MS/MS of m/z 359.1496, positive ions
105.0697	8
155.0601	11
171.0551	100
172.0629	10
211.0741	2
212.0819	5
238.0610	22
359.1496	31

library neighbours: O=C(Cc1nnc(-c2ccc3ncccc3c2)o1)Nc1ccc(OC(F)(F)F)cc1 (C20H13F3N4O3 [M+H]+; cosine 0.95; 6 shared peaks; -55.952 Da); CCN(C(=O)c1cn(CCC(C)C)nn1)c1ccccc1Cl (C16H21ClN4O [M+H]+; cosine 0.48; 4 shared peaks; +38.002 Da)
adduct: [M+H]+
formula: C21H18N4O2
groups: amide; benzene ring; pyridine
smiles: O=C(Cc1nnc(-c2ccc3ncccc3c2)o1)NCCc1ccccc1
instrument: Orbitrap ID-X
collision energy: NCE 45
